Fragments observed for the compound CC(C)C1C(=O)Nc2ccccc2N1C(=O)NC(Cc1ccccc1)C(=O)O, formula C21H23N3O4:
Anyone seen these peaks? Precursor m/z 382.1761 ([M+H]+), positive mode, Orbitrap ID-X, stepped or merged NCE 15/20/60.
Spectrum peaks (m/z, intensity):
234.0914 <100>
163.1230 <72>
336.1706 <62>
91.0540 <56>
119.0602 <55>
217.0973 <36>
133.0396 <32>
147.0553 <32>
382.1766 <31>
108.0680 <28>
107.0602 <27>
135.0553 <27>
354.1812 <27>
189.1024 <24>
244.1080 <23>
120.0807 <17>
55.0540 <16>
179.0453 <9>
83.0489 <8>
57.0696 <8>
